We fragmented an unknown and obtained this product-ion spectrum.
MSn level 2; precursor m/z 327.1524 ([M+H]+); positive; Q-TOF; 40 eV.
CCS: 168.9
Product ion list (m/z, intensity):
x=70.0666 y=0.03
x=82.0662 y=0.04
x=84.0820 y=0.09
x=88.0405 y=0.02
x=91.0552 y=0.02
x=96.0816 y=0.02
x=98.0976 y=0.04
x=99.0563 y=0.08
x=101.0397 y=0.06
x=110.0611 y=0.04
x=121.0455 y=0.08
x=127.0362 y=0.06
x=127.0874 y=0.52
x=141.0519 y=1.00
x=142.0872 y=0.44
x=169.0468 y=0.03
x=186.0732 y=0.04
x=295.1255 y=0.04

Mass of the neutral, [M+H]+ basis: 327.1524 - 1.0073 = 326.1451 Da
Formula: C16H20F2N2O3, +2.8 ppm, RDBE 7 (one of 44 candidates at 10 ppm).
Consistent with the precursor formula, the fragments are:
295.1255 C15H17F2N2O2+, loss of methanol (CH4O)
186.0732 C9H10F2NO+, loss of C7H11NO2
142.0872 C7H12NO2+, loss of C9H9F2NO
141.0519 C8H7F2+, loss of C8H14N2O3
127.0874 C6H11N2O+, loss of C10H10F2O2
127.0362 C7H5F2+, loss of C9H16N2O3
99.0563 C4H7N2O+, loss of C12H14F2O2
84.0820 C5H10N+, loss of C11H11F2NO3; tetrahydropyridinium (piperidine type)
82.0662 C5H8N+, loss of C11H13F2NO3
Structural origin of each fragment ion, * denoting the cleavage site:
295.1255 *C(=O)N1CCC(NC(=O)CCc2cccc(F)c2F)CC1
186.0732 *NC(=O)CCc1cccc(F)c1F
142.0872 *C1CCN(C(=O)OC)CC1
141.0519 *CCc1cccc(F)c1F
Identification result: methyl 4-[3-(2,3-difluorophenyl)propanamido]piperidine-1-carboxylate (C16H20F2N2O3) with SMILES COC(=O)N1CCC(NC(=O)CCc2cccc(F)c2F)CC1.
